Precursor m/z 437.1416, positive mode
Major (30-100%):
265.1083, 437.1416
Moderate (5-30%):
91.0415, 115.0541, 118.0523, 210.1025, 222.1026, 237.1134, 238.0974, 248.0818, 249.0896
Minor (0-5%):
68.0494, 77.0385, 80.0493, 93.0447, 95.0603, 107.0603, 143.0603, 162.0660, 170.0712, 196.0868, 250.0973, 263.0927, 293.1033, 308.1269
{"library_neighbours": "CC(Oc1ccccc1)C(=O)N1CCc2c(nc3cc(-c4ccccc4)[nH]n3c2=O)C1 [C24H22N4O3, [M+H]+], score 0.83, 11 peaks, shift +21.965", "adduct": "[M+H]+", "formula": "C23H18F2N4O3", "fragments": "265.1083 C15H13N4O+, 238.0974 C14H12N3O+, 237.1134 C14H13N4+", "rdbe": "16", "smiles": "O=C(COc1ccc(F)c(F)c1)N1CCc2c(nc3cc(-c4ccccc4)[nH]n3c2=O)C1", "instrument": "Orbitrap ID-X, MSn scans merged into one pseudo-MS2", "collision_energy": "stepped or merged NCE 20/40/45/60"}
